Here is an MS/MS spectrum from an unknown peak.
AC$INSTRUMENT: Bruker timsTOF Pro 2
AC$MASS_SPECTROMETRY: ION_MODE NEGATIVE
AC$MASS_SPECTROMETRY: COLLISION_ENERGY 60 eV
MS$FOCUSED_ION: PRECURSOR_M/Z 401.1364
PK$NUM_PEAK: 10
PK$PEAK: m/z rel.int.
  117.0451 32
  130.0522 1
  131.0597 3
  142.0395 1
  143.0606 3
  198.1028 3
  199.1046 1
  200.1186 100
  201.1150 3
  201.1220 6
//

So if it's [M+Cl]-, the molecule itself is 401.1364 - 34.9694 = 366.1670 Da.
Of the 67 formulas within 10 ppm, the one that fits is C18H21F3N4O (+0.7 ppm, RDBE 9).
The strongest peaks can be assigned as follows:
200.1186 C12H14N3-, loss of C6H7ClF3NO
143.0606 C9H7N2-, loss of C9H14ClF3N2O
117.0451 C7H5N2-, loss of C11H16ClF3N2O
Note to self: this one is O=C(NC1CC(C(F)(F)F)C1)N1CCCCC1c1nc2ccccc2[nH]1, C18H21F3N4O.
